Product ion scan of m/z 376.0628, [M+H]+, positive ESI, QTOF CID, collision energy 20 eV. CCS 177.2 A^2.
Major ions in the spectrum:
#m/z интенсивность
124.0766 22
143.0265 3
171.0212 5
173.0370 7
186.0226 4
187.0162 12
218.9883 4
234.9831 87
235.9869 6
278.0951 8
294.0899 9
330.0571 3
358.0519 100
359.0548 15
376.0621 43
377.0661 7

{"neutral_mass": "375.0543", "neutral_losses": "H2O (water) to 358.0519", "formula": "C15H18ClNO6S", "smiles": "COc1cc(OC)c(S(=O)(=O)N2C3CCC2C(C(=O)O)C3)cc1Cl"}
